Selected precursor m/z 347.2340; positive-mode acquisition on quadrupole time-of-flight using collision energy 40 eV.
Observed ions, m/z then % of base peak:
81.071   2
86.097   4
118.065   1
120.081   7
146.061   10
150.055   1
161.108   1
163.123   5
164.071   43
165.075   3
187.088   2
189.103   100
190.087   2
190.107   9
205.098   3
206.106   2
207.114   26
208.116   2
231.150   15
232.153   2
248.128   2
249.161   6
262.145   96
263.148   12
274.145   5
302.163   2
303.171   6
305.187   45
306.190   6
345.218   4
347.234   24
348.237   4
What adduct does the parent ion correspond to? [M+H]+. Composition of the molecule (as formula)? C20H30N2O3. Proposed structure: CC(C)N1CCN(c2ccc(C(=O)OCC3CCCCO3)cc2)CC1.
